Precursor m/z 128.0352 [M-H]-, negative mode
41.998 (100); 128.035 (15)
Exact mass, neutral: 129.0426. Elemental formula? C5H7NO3. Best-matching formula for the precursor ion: C5H6NO3-. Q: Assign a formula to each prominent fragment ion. 41.998 CNO-. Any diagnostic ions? 41.998 = cyanate. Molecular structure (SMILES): O=C1CC(C(=O)O)CN1. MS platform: Orbitrap ID-X. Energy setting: NCE 30.
